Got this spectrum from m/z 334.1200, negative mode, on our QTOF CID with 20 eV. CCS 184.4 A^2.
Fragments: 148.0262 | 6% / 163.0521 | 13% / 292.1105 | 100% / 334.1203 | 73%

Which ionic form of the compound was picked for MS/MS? [M-H]-. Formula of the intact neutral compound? C19H17N3O3. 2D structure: COc1ccc(NC(C)=O)c(NC(=O)c2cccc3cccnc23)c1.
